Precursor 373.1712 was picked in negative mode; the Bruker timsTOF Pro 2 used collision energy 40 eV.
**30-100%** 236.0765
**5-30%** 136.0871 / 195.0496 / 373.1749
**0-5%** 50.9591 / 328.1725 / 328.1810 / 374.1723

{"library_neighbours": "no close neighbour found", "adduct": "[M-H]-", "candidate_formulas": "C19H26N4O2S (+2.2 ppm), C11H22F4N8O2 (-4.6 ppm), C11H27FN6O5S (+9.9 ppm); 78 CHNOPSFCl formulas within 10 ppm", "formula": "C19H26N4O2S", "fragments": "236.0765 C12H14NO2S-, 195.0496 C10H11O2S-, 136.0871 C7H10N3-", "smiles": "c12cc(S(=O)(=O)NC(C)c3nnc4n3CCCCC4)ccc1CCCC2"}
